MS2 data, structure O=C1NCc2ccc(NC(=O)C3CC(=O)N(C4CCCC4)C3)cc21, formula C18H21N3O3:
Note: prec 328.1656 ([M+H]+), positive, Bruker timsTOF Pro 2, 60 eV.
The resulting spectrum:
strong (>30%): 106.0656 [C7H8N+] 149.0713 [C8H9N2O+] 203.0817 [C11H11N2O2+]
medium (5-30%): 120.0450 [C7H6NO+] 131.0612 [C8H7N2+] 132.0451 [C8H6NO+] 160.0760 [C10H10NO+] 174.0560 [C10H8NO2+]
